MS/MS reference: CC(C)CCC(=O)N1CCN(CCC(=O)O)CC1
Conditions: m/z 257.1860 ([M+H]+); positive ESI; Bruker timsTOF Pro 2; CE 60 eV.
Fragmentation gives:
{99.092 / 100 "C5H11N2+" | 87.092 / 5 "C4H11N2+" | 86.058 / 5 "C4H8NO+" | 84.069 / 38 "C4H8N2+" | 83.060 / 12 "C4H7N2+" | 81.070 / 56 "C6H9+" | 79.054 / 46 "C6H7+" | 77.038 / 9 | 71.061 / 4 | 70.065 / 70 "C4H8N+"}
Collision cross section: 168.3
